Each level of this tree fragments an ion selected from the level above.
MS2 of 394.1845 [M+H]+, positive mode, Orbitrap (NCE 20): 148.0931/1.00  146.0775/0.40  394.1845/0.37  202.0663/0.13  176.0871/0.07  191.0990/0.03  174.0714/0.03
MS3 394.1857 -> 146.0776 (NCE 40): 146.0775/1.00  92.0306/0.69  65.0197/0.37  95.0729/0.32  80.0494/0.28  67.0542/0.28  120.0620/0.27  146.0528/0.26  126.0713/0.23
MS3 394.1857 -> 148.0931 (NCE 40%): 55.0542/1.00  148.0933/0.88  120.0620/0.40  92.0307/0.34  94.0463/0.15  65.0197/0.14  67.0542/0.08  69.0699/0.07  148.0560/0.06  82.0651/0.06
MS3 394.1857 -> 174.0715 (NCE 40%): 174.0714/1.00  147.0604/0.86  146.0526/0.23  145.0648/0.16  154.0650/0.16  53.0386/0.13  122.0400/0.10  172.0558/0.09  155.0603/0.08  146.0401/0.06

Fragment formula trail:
C19H23F3N5O+ -(C12H13FN4O)-> C7H10F2N+
C19H23F3N5O+ -(C12H11FN4O)-> C7H12F2N+
Formula	C19H22F3N5O
Smiles	O=C(NC1CCN(CC(F)F)CC1)c1nnn(-c2ccc(F)cc2)c1C1CC1
